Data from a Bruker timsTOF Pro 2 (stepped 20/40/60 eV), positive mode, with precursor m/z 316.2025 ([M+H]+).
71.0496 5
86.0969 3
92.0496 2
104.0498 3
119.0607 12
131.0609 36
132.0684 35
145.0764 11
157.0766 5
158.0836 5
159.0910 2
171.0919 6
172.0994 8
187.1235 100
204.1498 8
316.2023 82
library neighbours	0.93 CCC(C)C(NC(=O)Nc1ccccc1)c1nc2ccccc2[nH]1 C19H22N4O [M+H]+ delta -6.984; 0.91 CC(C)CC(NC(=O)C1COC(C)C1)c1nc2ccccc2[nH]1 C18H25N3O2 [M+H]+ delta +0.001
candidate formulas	C18H25N3O2 (+1.7 ppm), C8H23F2N9O2 (+3.0 ppm), C8H26FN9OS (-4.1 ppm), C16H24F3N3 (+9.5 ppm), C13H23F2N7 (-9.8 ppm); 18 CHNOPSFCl formulas within 10 ppm
formula	C18H25N3O2
rdbe	8
smiles	CCC(C)C(NC(=O)CC1CCCO1)c1nc2ccccc2[nH]1
